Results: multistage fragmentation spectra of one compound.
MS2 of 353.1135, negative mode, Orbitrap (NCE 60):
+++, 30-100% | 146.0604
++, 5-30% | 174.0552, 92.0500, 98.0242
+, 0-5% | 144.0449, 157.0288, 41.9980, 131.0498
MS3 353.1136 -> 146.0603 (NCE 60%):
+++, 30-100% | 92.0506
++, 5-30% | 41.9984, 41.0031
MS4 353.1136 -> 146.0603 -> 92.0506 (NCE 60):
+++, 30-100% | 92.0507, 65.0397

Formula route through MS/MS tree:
C19H17N2O5- -(C10H9NO4)-> C9H8NO- -(C3H2O)-> C6H6N-
1. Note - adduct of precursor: [M-H]-
2. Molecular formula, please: C19H18N2O5
3. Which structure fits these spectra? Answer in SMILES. COc1cccc(N2CC(C(=O)Nc3cccc(C(=O)O)c3)CC2=O)c1
